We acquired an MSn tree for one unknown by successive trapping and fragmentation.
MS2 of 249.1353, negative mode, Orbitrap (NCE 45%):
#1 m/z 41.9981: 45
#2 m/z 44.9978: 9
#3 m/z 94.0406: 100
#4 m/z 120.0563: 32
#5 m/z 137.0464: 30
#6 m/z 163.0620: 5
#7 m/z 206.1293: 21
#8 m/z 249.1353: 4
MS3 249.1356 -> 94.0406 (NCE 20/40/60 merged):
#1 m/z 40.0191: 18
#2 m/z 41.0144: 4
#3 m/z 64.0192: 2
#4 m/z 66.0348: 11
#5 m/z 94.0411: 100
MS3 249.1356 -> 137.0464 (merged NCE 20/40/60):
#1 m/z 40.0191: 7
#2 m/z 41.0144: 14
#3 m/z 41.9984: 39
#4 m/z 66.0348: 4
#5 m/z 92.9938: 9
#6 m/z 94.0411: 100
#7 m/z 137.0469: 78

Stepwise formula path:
C12H17N4O2- -(C8H13NO2)-> C4H4N3-
C12H17N4O2- -(C7H12O)-> C5H5N4O-
{"adduct": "[M-H]-", "formula": "C12H18N4O2", "smiles": "CC(Nc1ccc(C(N)=O)nn1)C1CCOCC1"}
